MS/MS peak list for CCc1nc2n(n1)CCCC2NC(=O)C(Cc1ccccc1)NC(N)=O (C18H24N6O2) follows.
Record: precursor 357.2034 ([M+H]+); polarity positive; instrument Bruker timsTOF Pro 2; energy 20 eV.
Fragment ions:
(314.1987,100.0) (C17H24N5O+); (357.2039,94.2) (C18H25N6O2+); (167.1299,25.4) (C8H15N4+); (340.1787,11.8) (C18H22N5O2+); (150.1031,9.0) (C8H12N3+); (339.1937,2.6) (C18H23N6O+)
Collision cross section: 183.4
